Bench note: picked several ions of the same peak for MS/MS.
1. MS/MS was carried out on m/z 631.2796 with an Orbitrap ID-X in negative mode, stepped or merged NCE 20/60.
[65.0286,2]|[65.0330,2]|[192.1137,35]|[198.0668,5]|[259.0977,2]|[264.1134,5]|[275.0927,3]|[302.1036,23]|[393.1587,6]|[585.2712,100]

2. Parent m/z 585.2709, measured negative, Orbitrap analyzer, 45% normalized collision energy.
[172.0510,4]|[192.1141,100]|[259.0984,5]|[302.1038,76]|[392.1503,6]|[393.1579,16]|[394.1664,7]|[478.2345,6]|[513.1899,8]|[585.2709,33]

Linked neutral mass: 586.2814 from 631.2796 as [M+HCOO]-, 586.2782 from 585.2709 as [M-H]-
1. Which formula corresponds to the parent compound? C34H34N8O2
2. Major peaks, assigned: from the [M-H]- precursor, 513.1899 C30H23N7O2-; 478.2345 C28H28N7O-; 394.1664 C24H20N5O-; 302.1038 C17H12N5O-; 192.1141 C10H14N3O-
3. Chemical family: Benzene and substituted derivatives / Anilides
4. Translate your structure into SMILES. N(c1nccc(-c2cccnc2)n1)c1cc(NC(=O)c2ccc(CN(CCN(C)C)C(=O)c3cccnc3)cc2)ccc1C
5. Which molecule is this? PDGFRalpha kinase inhibitor 1
